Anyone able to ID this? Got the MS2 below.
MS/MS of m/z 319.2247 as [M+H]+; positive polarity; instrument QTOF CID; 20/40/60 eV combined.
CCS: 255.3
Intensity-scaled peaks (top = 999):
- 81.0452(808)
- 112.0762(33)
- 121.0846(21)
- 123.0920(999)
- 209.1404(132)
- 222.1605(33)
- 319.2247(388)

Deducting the [M+H]+ adduct from the precursor gives 319.2247 - 1.0073 = 318.2174 Da.
There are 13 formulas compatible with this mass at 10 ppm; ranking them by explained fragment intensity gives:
C16H26N6O +1.9 ppm, 99%
C13H27FN6O2 -1.7 ppm, 92%
C14H31N4O2P -3.3 ppm, 92%
C13H30N6OS -8.7 ppm, 91%
Fragment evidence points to C16H26N6O; deviation +1.9 ppm, 7 rings plus double bonds.
Annotated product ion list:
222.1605 C12H20N3O+, loss of C4H7N3
209.1404 C10H17N4O+, loss of C6H10N2
123.0920 C7H11N2+, loss of C9H16N4O
112.0762 C6H10NO+, loss of C10H17N5
81.0452 C4H5N2+, loss of C12H22N4O
Structural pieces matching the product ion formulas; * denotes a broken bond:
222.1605 *C1(O)CCCN(Cc2cncn2C(C)C)C1
209.1404 *CN1CCCC(O)(Cc2nncn2C)C1
123.0920 *Cc1cncn1C(C)C
81.0452 *Cc1cncn1*
Confirmed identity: 3-[(4-methyl-4H-1,2,4-triazol-3-yl)methyl]-1-{[1-(propan-2-yl)-1H-imidazol-5-yl]methyl}piperidin-3-ol, C16H26N6O, CC(C)n1cncc1CN1CCCC(O)(Cc2nncn2C)C1
Without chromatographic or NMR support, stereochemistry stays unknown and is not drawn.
